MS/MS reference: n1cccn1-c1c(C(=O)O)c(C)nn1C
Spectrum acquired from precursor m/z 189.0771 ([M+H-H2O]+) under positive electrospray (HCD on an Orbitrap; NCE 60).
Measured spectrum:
| m/z | интенсивность | отнесение |
| ---: | ---: | ---: |
| 42.034 | 1.00 |  |
| 52.018 | 0.39 | C3H2N+ |
| 54.034 | 0.31 |  |
| 56.049 | 0.32 |  |
| 65.038 | 0.33 |  |
| 66.033 | 0.38 |  |
| 69.044 | 0.31 | C3H5N2+ |
| 70.065 | 0.29 |  |
| 80.013 | 0.31 |  |
| 81.021 | 0.59 |  |
| 81.044 | 0.39 | C4H5N2+ |
| 92.037 | 0.32 | C5H4N2+ |
| 93.044 | 0.44 | C5H5N2+ |
| 96.044 | 0.33 |  |
| 105.044 | 0.34 | C6H5N2+ |
